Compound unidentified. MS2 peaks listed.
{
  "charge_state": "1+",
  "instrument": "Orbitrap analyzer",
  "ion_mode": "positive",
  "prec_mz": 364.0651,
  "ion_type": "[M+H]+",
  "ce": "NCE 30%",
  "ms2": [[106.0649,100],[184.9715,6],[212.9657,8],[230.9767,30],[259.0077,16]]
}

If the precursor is [M+H]+, then M = 364.0651 - 1.0073 = 363.0578 Da.
The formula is C16H18BrN3O2 (-1.1 ppm, RDBE 9).
Explaining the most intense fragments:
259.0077 C9H12BrN2O2+, loss of C7H7N
230.9767 C7H8BrN2O2+, loss of C9H11N
212.9657 C7H6BrN2O+, loss of C9H13NO
184.9715 C6H6BrN2+, loss of C10H13NO2
106.0649 C7H8N+, loss of C9H11BrN2O2
These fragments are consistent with ethyl 3-bromo-6-{methyl[2-(pyridin-2-yl)ethyl]amino}pyridine-2-carboxylate, C16H18BrN3O2 (CCOC(=O)c1nc(N(C)CCc2ccccn2)ccc1Br).
